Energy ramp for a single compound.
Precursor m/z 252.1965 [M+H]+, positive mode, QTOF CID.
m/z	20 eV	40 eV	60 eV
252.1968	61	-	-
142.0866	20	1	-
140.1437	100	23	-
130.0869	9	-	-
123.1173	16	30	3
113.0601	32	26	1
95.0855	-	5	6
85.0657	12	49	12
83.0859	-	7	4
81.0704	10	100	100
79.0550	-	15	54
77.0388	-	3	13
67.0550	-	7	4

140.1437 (C9H18N+) rules the low-energy spectrum, and 81.0704 (C6H9+) rules the high-energy one.
Question: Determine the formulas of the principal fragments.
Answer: 142.0866 C7H12NO2+; 140.1437 C9H18N+; 123.1173 C9H15+; 113.0601 C6H9O2+; 85.0657 C5H9O+; 81.0704 C6H9+; 79.0550 C6H7+; 77.0388 C6H5+
Question: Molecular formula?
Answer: C15H25NO2
Question: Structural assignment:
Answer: O=C(NC1CC1C1CCCCC1)C1CCCOC1
